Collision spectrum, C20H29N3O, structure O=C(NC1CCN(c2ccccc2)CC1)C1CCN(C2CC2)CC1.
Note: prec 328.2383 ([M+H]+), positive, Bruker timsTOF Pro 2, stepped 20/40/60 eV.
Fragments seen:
S [30-100%] | 152.1078 [C9H14NO+], 328.2399 [C20H30N3O+]
M [5-30%] | 124.1131 [C8H14N+], 158.0974 [C11H12N+], 160.1130 [C11H14N+]
W [0-5%] | 96.0818 [C6H10N+], 104.0504 [C7H6N+], 106.0661 [C7H8N+], 132.0817 [C9H10N+], 134.0974 [C9H12N+]
CCS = 190.8
